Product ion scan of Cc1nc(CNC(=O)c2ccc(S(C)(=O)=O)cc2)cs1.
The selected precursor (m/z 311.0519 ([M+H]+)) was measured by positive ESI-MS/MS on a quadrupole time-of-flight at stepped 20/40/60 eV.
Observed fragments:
HIGH (30-100%): 112.022, 311.053
MID (5-30%): 70.996, 93.034, 121.029, 183.012
Collision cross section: 178.2
